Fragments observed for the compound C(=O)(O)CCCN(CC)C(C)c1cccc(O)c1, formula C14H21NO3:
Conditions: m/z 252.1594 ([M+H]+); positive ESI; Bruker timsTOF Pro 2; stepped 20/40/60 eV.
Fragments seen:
over 30% at m/z 77.040 121.065 132.103.
5 to 30% at m/z 87.045 91.055 93.070 103.055 114.092.
up to 5% at m/z 86.061 252.160.
